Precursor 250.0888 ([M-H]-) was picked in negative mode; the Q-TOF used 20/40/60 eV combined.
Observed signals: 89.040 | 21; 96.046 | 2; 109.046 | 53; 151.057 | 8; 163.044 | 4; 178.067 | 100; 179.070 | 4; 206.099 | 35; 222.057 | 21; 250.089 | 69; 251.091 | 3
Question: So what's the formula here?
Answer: C13H14FNO3
Question: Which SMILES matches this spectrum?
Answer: Cc1ccc(C(=O)NC2(C(=O)O)CCC2)cc1F
